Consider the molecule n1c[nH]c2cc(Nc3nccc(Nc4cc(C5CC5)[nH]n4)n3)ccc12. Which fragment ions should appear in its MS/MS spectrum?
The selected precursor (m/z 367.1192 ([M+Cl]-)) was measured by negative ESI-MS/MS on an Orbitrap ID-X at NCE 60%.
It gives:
low abundance, below 5%: 65.014 [C3HN2-] 67.030 [C3H3N2-] 142.041 146.072 208.062 [C11H6N5-]. less abundant, 5-30%: 147.067 156.044 [C8H4N4-] 263.104. abundant, above 30% of base peak: 157.052 [C8H5N4-].
